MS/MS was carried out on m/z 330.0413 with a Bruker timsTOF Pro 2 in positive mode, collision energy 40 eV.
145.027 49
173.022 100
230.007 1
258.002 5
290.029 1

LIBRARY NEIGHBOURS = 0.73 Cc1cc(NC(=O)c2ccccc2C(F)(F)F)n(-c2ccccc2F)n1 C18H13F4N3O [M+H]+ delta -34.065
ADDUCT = [M+H]+
FORMULA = C14H10F3NO3S
FRAGMENTS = 258.002 C13H5FNO2S+; 173.022 C8H4F3O+; 145.027 C7H4F3+
SMILES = COC(=O)c1csc(NC(=O)c2ccccc2C(F)(F)F)c1
NAME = methyl 5-[2-(trifluoromethyl)benzamido]thiophene-3-carboxylate
